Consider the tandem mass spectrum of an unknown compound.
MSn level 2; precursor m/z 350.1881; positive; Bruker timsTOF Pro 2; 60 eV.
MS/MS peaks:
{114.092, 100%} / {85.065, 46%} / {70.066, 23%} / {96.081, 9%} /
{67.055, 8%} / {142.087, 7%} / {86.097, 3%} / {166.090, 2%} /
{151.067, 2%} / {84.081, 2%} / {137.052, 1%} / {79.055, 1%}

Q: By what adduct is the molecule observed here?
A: [M+H]+
Q: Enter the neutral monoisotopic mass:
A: 349.1802
Q: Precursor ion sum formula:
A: C18H25FN3O3+
Q: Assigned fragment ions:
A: 114.092 C6H12NO+; 96.081 C6H10N+; 85.065 C5H9O+; 70.066 C4H8N+; 67.055 C5H7+
Q: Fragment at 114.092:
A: C6H12NO+
Q: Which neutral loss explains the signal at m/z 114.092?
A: C12H13FN2O2
Q: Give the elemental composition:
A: C18H24FN3O3
Q: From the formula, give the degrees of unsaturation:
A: 8
Q: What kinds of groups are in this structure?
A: amide, lactam, alcohol, aniline nitrogen, benzene ring, aryl fluoride
Q: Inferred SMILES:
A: CN1CCCN(C(=O)CN2CCCCC(O)C2=O)c2cc(F)ccc21
